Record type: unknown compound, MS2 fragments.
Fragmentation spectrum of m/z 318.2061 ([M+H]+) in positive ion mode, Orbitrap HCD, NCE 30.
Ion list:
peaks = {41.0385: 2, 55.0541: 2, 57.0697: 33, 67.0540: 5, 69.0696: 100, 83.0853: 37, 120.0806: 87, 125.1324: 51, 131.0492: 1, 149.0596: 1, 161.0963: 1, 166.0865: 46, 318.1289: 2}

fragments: 166.0865 C9H12NO2+, 125.1324 C9H17+, 120.0806 C8H10N+, 83.0853 C6H11+, 69.0696 C5H9+, 67.0540 C5H7+, 57.0697 C4H9+
diagnostic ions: 120.0806 = phenylalanine immonium; 57.0697 = butyl cation
formula: C19H27NO3
rdbe: 7
smiles: c1ccccc1CC(NC(=O)C1CCC(C(C)C)CC1)C(=O)O
name: nateglinide
